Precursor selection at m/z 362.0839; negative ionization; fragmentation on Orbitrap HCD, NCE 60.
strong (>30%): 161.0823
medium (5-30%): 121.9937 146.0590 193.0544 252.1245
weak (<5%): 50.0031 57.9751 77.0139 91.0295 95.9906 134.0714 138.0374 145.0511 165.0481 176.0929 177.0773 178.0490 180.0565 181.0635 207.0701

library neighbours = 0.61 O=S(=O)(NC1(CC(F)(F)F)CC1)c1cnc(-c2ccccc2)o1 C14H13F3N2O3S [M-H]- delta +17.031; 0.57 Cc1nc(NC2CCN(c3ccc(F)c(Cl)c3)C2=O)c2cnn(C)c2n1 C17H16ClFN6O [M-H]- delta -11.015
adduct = [M+Cl]-
formula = C16H17N5OS
fragments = 161.0823 C8H9N4-, 146.0590 C7H6N4-, 138.0374 C7H8NS-
smiles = CC(C)c1nnc2ccc(SCC(=O)Nc3ccccc3)nn12
